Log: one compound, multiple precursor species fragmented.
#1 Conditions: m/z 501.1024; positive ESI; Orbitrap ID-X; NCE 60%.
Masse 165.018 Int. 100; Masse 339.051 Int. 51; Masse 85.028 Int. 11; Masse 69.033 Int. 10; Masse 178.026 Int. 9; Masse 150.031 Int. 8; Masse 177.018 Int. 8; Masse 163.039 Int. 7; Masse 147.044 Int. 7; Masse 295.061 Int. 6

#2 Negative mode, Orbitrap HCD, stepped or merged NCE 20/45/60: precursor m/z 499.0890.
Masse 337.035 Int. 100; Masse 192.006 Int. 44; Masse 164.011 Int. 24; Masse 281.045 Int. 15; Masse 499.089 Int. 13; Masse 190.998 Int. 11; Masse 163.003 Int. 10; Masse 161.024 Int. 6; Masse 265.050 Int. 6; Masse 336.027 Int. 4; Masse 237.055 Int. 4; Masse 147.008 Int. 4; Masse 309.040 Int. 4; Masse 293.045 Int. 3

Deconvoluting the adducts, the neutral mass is 500.0951 from 501.1024 as [M+H]+; 500.0963 from 499.0890 as [M-H]-.
Formula	C24H20O12
Fragments	from the [M-H]- precursor, 337.035 C18H9O7-; 192.006 C9H4O5-; 190.998 C9H3O5-; 164.011 C8H4O4-; 163.003 C8H3O4-
Np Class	Shikimates and Phenylpropanoids / Coumarins / Simple coumarins
Smiles	O=c1ccc2ccc(Oc3cc4cc(O)c(OC5OC(CO)C(O)C(O)C5O)cc4oc3=O)cc2o1
Name	demethyldaphnoretin-7-O-glucoside
Reported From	Daphne oleoides
